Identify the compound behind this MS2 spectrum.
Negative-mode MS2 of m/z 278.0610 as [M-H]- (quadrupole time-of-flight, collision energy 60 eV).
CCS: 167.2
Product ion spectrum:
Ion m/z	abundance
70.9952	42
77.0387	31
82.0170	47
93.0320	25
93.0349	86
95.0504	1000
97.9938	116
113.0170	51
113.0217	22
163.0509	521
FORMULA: C12H13N3O3S
SMILES: NC(=O)Cc1csc(NC(=O)CCc2ccco2)n1
